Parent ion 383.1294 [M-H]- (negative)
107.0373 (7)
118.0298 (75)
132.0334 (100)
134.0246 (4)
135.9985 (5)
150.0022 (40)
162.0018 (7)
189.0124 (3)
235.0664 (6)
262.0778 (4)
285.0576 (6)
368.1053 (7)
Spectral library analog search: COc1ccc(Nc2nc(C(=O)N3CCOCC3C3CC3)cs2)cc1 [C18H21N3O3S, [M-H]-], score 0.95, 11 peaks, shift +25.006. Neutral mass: 384.1368. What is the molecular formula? C18H20N6O2S. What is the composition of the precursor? C18H19N6O2S-. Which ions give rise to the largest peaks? 368.1053 C17H16N6O2S-; 262.0778 C11H12N5OS-; 189.0124 C9H5N2OS-; 162.0018 C8H4NOS-; 150.0022 C7H4NOS-; 135.9985 C5H2N3S-; 107.0373 C4H3N4-. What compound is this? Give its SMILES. COc1ccc(Nc2nc(C(=O)N3CCCC3c3nncn3C)cs2)cc1. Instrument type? Bruker timsTOF Pro 2. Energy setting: 60 eV. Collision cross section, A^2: 191.1.
